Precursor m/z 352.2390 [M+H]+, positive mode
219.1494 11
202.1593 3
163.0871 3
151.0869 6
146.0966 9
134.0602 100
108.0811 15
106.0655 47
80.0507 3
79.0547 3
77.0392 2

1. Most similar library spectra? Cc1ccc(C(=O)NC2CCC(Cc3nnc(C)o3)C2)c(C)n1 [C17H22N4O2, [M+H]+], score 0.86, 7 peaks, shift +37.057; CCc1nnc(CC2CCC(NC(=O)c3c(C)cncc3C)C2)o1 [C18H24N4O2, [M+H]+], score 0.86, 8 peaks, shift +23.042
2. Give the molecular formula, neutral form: C22H29N3O
3. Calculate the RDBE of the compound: 10
4. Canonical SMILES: CC(C)C(CNC(=O)c1cc[nH]c1C1CC1)N1CCc2ccccc2C1
5. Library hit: 2-cyclopropyl-N-[3-methyl-2-(1,2,3,4-tetrahydroisoquinolin-2-yl)butyl]-1H-pyrrole-3-carboxamide
6. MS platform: Bruker timsTOF Pro 2
7. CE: 40 eV
8. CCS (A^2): 189.4
